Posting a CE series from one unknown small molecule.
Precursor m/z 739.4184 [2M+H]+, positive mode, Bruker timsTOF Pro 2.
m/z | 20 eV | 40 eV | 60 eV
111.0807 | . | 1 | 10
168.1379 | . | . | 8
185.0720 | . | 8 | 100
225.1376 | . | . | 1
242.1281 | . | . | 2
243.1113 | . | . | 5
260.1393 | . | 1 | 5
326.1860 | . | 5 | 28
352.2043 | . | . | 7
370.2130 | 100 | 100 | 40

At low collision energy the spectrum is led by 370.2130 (C21H28N3O3+); at high energy, 185.0720 (C11H9N2O+) takes over.
{"formula": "C21H27N3O3", "smiles": "Cc1cc(C(=O)N2CC(C)OC3(CCOC(C)C3)C2)ccc1-n1cccn1"}
